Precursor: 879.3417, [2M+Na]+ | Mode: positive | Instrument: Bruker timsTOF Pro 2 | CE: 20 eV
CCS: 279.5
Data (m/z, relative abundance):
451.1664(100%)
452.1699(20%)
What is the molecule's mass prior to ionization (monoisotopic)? 428.1770. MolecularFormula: C23H28N2O4S. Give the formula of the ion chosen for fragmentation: C46H56N4NaO8S2+. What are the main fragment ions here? 451.1664 C23H28N2NaO4S+.
